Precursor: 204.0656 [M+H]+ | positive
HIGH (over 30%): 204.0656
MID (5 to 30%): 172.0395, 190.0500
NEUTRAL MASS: 203.0582
CANDIDATE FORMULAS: C11H9NO3 (+0.4 ppm), C6H12F3NOS (-4.2 ppm), C6H10ClN5O (+4.6 ppm); 4 CHNOPSFCl formulas within 5 ppm
FORMULA: C11H9NO3
PRECURSOR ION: C11H10NO3+
NEUTRAL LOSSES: CH4O (methanol) to 172.0395
SMILES: COc1c(C(=O)O)cnc2ccccc12
NAME: 4-methoxyquinoline-3-carboxylic acid
INSTRUMENT: Orbitrap ID-X
COLLISION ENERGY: 20% (normalized)
